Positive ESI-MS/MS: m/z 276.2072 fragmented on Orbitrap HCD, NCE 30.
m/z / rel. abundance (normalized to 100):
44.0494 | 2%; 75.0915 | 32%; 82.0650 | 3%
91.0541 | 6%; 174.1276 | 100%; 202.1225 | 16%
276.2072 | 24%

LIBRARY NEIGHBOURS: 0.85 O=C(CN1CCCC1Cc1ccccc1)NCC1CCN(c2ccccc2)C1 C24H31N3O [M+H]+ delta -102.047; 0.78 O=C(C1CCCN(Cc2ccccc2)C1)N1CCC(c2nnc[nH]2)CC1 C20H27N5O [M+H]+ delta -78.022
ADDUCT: [M+H]+
CANDIDATE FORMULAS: C16H25N3O (+0.6 ppm), C13H26FN3O2 (-3.6 ppm)
FORMULA: C16H25N3O
FRAGMENTS: 202.1225 C13H16NO+; 174.1276 C12H16N+; 91.0541 C7H7+; 82.0650 C5H8N+; 75.0915 C3H11N2+
DIAGNOSTIC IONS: 91.0541 = benzyl/tropylium
SMILES: CN(C)N(C)C(=O)C1(Cc2ccccc2)CCCNC1
